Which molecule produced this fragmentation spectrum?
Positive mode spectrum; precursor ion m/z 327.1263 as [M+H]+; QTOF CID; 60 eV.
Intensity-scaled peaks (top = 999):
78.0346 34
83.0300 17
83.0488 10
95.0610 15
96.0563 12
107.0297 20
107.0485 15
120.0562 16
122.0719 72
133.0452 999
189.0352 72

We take [M+H]+, so the intact neutral weighs 327.1263 - 1.0073 = 326.1190 Da.
Mass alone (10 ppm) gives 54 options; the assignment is C17H15FN4O2, error +3.4 ppm, RDBE 12.
Main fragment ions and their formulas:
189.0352 C11H6FO2+, loss of C6H10N4
133.0452 C9H6F+, loss of C8H10N4O2
The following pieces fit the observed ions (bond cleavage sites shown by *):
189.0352 *C(=O)c1ccc(-c2ccccc2F)o1
The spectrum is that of 5-(2-fluorophenyl)-N-{5H,6H,7H,8H-[1,2,4]triazolo[1,5-a]pyridin-6-yl}furan-2-carboxamide, C17H15FN4O2, SMILES n12ncnc1CCC(NC(=O)c1ccc(-c3ccccc3F)o1)C2.
